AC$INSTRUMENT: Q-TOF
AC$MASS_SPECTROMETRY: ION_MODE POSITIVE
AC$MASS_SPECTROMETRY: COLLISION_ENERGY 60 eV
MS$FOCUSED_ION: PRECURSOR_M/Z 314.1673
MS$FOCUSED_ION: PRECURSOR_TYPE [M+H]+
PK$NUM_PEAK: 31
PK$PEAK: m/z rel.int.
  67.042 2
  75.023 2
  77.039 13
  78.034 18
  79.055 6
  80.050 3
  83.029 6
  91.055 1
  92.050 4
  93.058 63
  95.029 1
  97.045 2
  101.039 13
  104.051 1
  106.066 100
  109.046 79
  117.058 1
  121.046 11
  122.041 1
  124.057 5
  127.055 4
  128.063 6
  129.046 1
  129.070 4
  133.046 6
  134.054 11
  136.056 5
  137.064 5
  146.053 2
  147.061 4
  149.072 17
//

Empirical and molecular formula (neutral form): C18H20FN3O. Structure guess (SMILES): O=C(NCCc1cccnc1)NCC1(c2cccc(F)c2)CC1.
